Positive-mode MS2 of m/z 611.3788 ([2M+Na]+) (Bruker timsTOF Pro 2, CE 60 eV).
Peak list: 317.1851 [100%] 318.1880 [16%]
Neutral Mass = 294.1943
Formula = C16H26N2O3
Smiles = CC(C)c1cc(C(=O)NCC2CCOC2C(C)(C)C)no1
